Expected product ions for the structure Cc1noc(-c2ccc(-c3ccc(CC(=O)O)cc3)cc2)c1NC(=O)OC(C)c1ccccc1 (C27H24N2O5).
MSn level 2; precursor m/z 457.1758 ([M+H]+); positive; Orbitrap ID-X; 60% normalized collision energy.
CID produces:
# intense (>30%)
105.0698 [C8H9+]
# moderate (5-30%)
79.0542 [C6H7+],103.0542 [C8H7+],165.0700 [C13H9+],239.0705,264.1019 [C17H14NO2+]
# faint (<5%)
218.0967 [C16H12N+],219.1045 [C16H13N+]
